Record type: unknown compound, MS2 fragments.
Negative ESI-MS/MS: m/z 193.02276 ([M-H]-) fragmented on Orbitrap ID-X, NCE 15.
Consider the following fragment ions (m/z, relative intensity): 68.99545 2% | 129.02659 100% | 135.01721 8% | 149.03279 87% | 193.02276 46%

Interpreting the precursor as [M-H]- gives M = 193.02276 + 1.0073, i.e. 194.0300 Da.
A 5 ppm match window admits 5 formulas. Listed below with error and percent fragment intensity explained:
C11H8ClF +0.9 ppm, 0%
C6H5F3N2O2 -1.4 ppm, 100%
C7H9F2O2P -4.1 ppm, 0%
C9H4F2N2O +4.5 ppm, 51%
C8H9ClF2O -5.0 ppm, 0%
The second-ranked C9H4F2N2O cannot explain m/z 149.03279, whereas C6H5F3N2O2 assigns it as C5H4F3N2-.
Formula C6H5F3N2O2 matches the most product ion signal (-1.4 ppm, 4 rings plus double bonds).
Given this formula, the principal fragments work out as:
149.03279 C5H4F3N2-, loss of carbon dioxide (CO2)
135.01721 C4H2F3N2-, loss of C2H2O2
129.02659 C5H3F2N2-, loss of CHFO2
Assign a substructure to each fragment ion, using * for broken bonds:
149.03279 *Cn1ccc(C(F)(F)F)n1
135.01721 *n1ccc(C(F)(F)F)n1
The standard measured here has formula C6H5F3N2O2 and structure O=C(O)Cn1ccc(C(F)(F)F)n1.
